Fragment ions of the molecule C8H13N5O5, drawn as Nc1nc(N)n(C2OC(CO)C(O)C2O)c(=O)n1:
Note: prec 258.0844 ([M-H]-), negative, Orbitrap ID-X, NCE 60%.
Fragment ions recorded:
83.036;1000 = C2H3N4- | 126.042;305 = C3H4N5O- | 41.014;254 | 41.998;124 = CNO- | 84.020;25 | 107.036;23 = C4H3N4-
